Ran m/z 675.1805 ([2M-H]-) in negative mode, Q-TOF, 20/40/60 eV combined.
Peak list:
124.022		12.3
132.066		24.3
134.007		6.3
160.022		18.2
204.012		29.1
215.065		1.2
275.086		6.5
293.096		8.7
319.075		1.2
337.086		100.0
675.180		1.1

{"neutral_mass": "338.0936", "formula": "C15H18N2O5S", "precursor_ion": "C30H35N4O10S2-", "fragments": "337.086 C15H17N2O5S-, 204.012 C10H6NO2S-, 160.022 C9H6NS-, 132.066 C5H10NO3-, 124.022 C6H6NS-", "smiles": "COCCN(CC(=O)O)C(=O)CC1Sc2ccccc2NC1=O"}
